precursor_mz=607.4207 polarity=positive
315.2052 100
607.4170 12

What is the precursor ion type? [2M+Na]+
Neutral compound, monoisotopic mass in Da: 292.2151
What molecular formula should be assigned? C17H28N2O2
Instrument: Bruker timsTOF Pro 2
Collision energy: 20 eV
CCS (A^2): 250.7
